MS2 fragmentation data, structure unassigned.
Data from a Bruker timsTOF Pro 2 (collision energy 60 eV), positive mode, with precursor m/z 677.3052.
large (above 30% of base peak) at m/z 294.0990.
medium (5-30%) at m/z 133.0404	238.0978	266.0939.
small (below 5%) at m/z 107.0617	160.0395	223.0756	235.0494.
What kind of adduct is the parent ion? [2M+H]+
The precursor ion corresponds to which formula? C34H37N12O4+
Fragment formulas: 294.0990 C15H12N5O2+
Propose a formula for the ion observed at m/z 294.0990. C15H12N5O2+
Formula: C17H18N6O2
Contained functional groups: amide, benzene ring, pyridine
Molecular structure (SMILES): CCNC(=O)c1ccc(C)c(NC(=O)c2cnc3c(c2)nnn3C)c1
Library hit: N-[5-(ethylcarbamoyl)-2-methylphenyl]-3-methyl-3H-[1,2,3]triazolo[4,5-b]pyridine-6-carboxamide
